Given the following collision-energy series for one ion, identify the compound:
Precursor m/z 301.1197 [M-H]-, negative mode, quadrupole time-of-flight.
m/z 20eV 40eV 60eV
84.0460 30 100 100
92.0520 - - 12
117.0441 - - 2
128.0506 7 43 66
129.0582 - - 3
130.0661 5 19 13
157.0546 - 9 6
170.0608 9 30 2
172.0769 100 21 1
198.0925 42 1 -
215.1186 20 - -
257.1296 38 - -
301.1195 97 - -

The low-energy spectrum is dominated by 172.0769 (C11H10NO-), the high-energy spectrum by 84.0460 (C4H6NO-).
Question: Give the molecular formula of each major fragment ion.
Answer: 257.1296 C15H17N2O2-; 215.1186 C13H15N2O-; 198.0925 C13H12NO-; 172.0769 C11H10NO-; 170.0608 C11H8NO-; 130.0661 C9H8N-; 128.0506 C9H6N-; 92.0520 C6H6N-
Question: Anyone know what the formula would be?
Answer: C16H18N2O4
Question: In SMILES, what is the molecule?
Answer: CC(=O)N1CCC(NC(=O)C2(C(=O)O)CC2)c2ccccc21
Question: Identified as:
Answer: 1-[(1-acetyl-1,2,3,4-tetrahydroquinolin-4-yl)carbamoyl]cyclopropane-1-carboxylic acid
